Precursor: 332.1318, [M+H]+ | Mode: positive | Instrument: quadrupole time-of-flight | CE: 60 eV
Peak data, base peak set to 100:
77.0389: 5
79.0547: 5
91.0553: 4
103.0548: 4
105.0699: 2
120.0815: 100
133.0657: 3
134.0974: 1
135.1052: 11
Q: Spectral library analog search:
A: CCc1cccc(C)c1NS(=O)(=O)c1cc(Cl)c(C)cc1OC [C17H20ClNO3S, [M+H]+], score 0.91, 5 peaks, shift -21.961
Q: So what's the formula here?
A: C18H21NO3S
Q: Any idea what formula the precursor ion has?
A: C18H22NO3S+
Q: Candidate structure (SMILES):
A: c1cc(S(=O)(=O)Nc2c(C)cccc2CC)cc2c1OC(C)C2
